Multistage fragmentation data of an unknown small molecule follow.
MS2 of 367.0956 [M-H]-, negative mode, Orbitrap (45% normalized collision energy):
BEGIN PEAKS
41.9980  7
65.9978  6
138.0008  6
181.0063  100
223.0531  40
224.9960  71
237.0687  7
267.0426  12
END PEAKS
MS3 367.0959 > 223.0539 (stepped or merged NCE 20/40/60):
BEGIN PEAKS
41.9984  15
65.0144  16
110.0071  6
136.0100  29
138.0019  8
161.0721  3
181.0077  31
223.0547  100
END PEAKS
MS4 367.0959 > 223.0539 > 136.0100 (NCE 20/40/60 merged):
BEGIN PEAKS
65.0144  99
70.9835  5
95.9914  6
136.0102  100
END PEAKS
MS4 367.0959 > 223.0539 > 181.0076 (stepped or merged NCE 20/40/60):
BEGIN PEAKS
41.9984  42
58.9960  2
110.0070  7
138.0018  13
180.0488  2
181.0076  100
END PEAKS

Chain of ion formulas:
C16H19N2O6S- -(C6H8O4)-> C10H11N2O2S- -(C4H7O2)-> C6H4N2S-
C16H19N2O6S- -(C6H8O4)-> C10H11N2O2S- -(C3H6)-> C7H5N2O2S-
Formula: C16H20N2O6S
Smiles: Cc1c(C(=O)O)sc2[nH]c(=O)n(C(C)(C)C(=O)OC(C)(C)C)c(=O)c12
